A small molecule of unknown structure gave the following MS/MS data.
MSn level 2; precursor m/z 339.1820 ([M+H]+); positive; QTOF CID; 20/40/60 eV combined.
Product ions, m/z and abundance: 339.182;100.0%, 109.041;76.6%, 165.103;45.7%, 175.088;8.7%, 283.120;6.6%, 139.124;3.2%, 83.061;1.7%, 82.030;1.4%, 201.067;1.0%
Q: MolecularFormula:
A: C19H22N4O2
Q: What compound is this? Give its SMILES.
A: Cc1c(NC(=O)c2cnn(CC(C)C)c2C)cccc1-c1ncco1
Q: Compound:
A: 5-methyl-N-[2-methyl-3-(1,3-oxazol-2-yl)phenyl]-1-(2-methylpropyl)-1H-pyrazole-4-carboxamide
